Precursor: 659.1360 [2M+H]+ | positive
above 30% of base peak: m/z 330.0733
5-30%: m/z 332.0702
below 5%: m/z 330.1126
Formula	C16H15N3OS2
Instrument	Bruker timsTOF Pro 2
Collision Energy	20 eV
Ccs	229.8
